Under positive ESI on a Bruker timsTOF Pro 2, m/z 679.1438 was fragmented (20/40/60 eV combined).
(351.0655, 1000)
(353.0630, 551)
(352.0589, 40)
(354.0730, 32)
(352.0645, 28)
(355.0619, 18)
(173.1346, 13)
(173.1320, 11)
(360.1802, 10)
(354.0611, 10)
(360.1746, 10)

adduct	[2M+Na]+
neutral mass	328.0761
formula	C13H17ClN4O2S
smiles	CC(C)c1ccc(Cl)c(S(=O)(=O)NC(C)c2nc[nH]n2)c1
